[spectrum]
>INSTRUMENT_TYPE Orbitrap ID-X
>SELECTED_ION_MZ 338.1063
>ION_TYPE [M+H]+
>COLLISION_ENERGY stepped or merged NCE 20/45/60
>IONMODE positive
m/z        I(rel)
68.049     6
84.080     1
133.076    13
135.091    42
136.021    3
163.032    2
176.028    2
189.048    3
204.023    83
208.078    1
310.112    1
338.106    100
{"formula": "C17H15N5OS", "smiles": "Cc1cc(C(=O)Nc2nc(-c3cccnc3)cs2)nc(C2CC2)n1"}
